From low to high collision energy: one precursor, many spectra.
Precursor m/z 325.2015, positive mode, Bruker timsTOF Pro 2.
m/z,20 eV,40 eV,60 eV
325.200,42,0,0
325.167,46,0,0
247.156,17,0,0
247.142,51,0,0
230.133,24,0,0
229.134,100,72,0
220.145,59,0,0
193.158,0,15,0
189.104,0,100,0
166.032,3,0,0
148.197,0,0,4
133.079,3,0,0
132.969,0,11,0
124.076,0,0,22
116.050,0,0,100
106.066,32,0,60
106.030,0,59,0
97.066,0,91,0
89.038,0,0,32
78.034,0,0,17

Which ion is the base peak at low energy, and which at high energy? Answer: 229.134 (C14H17N2O+) and 116.050 (C8H6N+), respectively.
{"adduct": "[M+H]+", "fragments": "229.134 C14H17N2O+; 220.145 C12H18N3O+; 124.076 C7H10NO+; 116.050 C8H6N+; 106.066 C7H8N+; 97.066 C6H9O+; 89.038 C7H5+; 78.034 C5H4N+", "formula": "C19H24N4O", "smiles": "CCN1C(=O)CC(CNC(C)c2ccccn2)C1c1cccnc1"}
